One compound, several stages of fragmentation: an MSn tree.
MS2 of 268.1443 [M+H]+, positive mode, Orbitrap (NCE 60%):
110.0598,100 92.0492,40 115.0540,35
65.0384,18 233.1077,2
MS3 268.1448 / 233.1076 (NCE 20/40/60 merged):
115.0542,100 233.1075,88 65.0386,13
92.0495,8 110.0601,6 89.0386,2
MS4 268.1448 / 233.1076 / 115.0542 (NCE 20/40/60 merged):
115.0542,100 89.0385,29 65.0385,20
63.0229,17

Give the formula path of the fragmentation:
C16H18N3O+, minus H5NO gives C16H13N2+, minus C7H6N2 gives C9H7+
Provide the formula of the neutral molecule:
C16H17N3O
Give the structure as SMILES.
Cc1cccc(C(=O)NC2Cc3ccccc3C2N)n1
Molecule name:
N-[(1R,2R)-1-amino-2,3-dihydro-1H-inden-2-yl]-6-methylpyridine-2-carboxamide
